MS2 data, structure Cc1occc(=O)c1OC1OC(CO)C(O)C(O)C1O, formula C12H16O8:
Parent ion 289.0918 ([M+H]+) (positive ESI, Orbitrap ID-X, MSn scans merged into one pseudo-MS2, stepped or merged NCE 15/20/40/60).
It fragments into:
above 30% of base peak | 127.0389
5-30% | 43.0179, 53.0386, 109.0284
below 5% | 55.0179, 85.0281
